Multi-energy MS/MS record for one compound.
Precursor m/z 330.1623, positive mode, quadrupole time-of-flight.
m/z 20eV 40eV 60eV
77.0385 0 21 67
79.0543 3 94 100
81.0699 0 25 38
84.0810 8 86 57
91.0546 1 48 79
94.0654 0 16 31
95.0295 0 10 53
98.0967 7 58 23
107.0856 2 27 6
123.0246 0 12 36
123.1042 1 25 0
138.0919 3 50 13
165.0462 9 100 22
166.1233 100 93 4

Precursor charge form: [M+H]+
Top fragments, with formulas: 165.0462 C8H6FN2O+; 138.0919 C8H12NO+; 123.1042 C8H13N+; 107.0856 C8H11+; 98.0967 C6H12N+; 95.0295 C6H4F+; 94.0654 C6H8N+; 91.0546 C7H7+
Which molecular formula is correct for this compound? C18H20FN3O2
Molecular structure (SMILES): C1(NCc2nnc(-c3cccc(F)c3)o2)C2CCOC2C12CCC2
